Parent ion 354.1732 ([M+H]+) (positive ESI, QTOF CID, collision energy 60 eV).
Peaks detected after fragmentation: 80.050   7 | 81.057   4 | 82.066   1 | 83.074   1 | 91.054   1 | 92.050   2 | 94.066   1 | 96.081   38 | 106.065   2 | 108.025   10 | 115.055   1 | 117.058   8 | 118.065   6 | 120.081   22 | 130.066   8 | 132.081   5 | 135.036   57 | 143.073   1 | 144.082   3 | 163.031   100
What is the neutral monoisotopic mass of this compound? 353.1652. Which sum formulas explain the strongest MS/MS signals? 163.031 C8H4FN2O+; 135.036 C7H4FN2+; 132.081 C9H10N+; 130.066 C9H8N+; 118.065 C8H8N+; 96.081 C6H10N+; 80.050 C5H6N+. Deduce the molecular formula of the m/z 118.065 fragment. C8H8N+. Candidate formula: C19H20FN5O. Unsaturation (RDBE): 12. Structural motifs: amide, tertiary amine, benzene ring, pyridine, pyrrolidine, imidazole, aryl fluoride. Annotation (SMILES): CN1CCC(CNC(=O)c2cc(F)cc3[nH]cnc23)C1c1cccnc1.
